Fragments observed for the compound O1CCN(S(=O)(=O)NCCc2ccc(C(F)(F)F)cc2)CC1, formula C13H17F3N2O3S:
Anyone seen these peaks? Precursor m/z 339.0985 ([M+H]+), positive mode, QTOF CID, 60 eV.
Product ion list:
70.0660:2
84.0449:3
86.0608:7
88.0765:6
104.0621:4
109.0454:3
127.0359:7
133.0452:100
141.0515:3
151.0357:3
153.0514:29
159.0424:3
Ion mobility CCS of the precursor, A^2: 161.8
